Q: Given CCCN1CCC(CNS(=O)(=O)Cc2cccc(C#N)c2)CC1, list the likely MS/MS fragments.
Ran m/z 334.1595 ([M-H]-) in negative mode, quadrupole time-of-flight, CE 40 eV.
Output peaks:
INTENSE [> 30 %] at m/z 64.969 111.093 175.054.
MODERATE [5–30 %] at m/z 103.039.
